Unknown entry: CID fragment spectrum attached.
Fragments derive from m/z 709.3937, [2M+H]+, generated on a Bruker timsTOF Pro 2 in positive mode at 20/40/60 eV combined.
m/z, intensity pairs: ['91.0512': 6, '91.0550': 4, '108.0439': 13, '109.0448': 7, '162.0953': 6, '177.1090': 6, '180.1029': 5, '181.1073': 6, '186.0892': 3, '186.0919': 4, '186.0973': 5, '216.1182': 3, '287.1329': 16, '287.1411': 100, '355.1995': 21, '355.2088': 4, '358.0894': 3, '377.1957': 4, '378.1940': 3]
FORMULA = C21H26N2O3
SMILES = c1(OC2CCCC2)ncccc1CNC(=O)C(C)OCc1ccccc1
NAME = 2-(benzyloxy)-N-{[2-(cyclopentyloxy)pyridin-3-yl]methyl}propanamide
